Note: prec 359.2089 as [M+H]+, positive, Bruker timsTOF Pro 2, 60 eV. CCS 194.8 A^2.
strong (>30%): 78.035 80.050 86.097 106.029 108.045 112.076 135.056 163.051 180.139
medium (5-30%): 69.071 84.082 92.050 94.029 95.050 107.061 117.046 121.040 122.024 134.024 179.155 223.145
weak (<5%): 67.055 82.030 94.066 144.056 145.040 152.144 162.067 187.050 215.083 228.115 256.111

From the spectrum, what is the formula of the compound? C19H26N4O3. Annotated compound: N2-methyl-N5-[(1S,3R)-3-(piperidine-1-carbonyl)cyclopentyl]pyridine-2,5-dicarboxamide. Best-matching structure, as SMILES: N(C(=O)c1ccc(C(=O)NC)nc1)C1CCC(C(=O)N2CCCCC2)C1.
